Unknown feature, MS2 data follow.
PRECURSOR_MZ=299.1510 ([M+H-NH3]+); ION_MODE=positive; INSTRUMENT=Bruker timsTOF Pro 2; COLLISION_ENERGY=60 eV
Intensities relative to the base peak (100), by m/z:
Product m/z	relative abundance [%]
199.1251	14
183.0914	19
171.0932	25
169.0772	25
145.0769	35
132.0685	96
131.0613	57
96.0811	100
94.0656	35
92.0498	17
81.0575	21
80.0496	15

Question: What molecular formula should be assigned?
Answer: C16H21N5O2
Question: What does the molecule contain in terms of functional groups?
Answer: amide; tertiary amine; urea; benzene ring; piperidine; imidazole
Question: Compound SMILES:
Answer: NC(=O)NC(=O)CN1CCC(Cc2nc3ccccc3[nH]2)CC1
